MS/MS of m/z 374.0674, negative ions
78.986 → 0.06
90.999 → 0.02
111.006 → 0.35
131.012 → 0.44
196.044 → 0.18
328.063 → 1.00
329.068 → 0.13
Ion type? [M+HCOO]-
exact_mass_neutral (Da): 329.0697
Possible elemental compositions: C13H17ClN3O3P (-1.2 ppm), C15H14F3NO2S (-1.6 ppm), C8H11F4N7OS (+3.1 ppm), C13H13F6NS (+5.8 ppm); 82 CHNOPSFCl formulas within 10 ppm
Chemical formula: C15H14F3NO2S
Formula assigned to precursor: C16H15F3NO4S-
Main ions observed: 328.063 C15H13F3NO2S-; 196.044 C9H10NO2S-; 131.012 C6H2F3-; 111.006 C6HF2-; 78.986 CH3O2S-
How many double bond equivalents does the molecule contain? 8
Candidate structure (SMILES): Cc1ccc(NCc2cc(F)c(F)c(F)c2)cc1S(C)(=O)=O
MS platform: Bruker timsTOF Pro 2
Collision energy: 20/40/60 eV combined
Collision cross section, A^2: 181.3
